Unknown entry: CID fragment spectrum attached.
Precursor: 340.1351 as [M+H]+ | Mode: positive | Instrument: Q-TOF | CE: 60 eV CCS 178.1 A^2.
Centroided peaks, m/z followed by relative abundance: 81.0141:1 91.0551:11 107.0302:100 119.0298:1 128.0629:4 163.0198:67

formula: C20H18FNO3
smiles: O=C(c1cc2cc(F)ccc2o1)N1CC(O)C(Cc2ccccc2)C1
